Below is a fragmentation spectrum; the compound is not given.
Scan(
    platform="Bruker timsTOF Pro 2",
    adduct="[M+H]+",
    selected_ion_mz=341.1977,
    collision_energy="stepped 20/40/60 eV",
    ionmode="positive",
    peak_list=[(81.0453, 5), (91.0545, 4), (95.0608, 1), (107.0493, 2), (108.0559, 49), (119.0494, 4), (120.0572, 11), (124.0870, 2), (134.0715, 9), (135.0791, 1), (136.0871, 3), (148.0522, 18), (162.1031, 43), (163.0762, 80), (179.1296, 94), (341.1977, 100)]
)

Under [M+H]+, neutral M equals 341.1977 - 1.0073 = 340.1904 Da.
Taking C19H24N4O2 from the 39 candidates at 10 ppm (+1.5 ppm error, RDBE 10).
MS2 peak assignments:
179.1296 C9H15N4+, loss of C10H10O2
163.0762 C10H11O2+, loss of C9H14N4
162.1031 C9H12N3+, loss of C10H13NO2
134.0715 C7H8N3+, loss of C12H17NO2
120.0572 C6H6N3+, loss of C13H19NO2
119.0494 C8H7O+, loss of C11H18N4O
108.0559 C5H6N3+, loss of C14H19NO2
91.0545 C7H7+, loss of C12H18N4O2; benzyl/tropylium
81.0453 C4H5N2+, loss of C15H20N2O2
Fragment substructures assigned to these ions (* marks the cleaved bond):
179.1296 *NC1CCN(c2cccnn2)CC1
163.0762 *C(=O)c1ccc(C(C)C)cc1O
162.1031 *C1CCN(c2cccnn2)CC1
81.0453 *c1cccnn1
Record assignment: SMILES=CC(C)c1ccc(C(=O)NC2CCN(c3cccnn3)CC2)c(O)c1; formula=C19H24N4O2
